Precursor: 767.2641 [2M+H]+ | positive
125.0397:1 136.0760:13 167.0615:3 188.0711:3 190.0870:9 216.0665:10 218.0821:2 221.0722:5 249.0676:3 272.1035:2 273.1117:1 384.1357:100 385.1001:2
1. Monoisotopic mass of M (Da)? 383.1281
2. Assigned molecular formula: C20H18FN3O4
3. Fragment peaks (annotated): 384.1357 C20H19FN3O4+; 221.0722 C11H10FN2O2+; 188.0711 C11H10NO2+; 136.0760 C8H10NO+
4. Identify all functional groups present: lactam, methoxy, benzene ring, aryl fluoride
5. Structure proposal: COc1ccc(N2CC(c3nc(COc4cccc(F)c4)no3)CC2=O)cc1
6. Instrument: Bruker timsTOF Pro 2
7. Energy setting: stepped 20/40/60 eV
8. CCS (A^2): 259.8
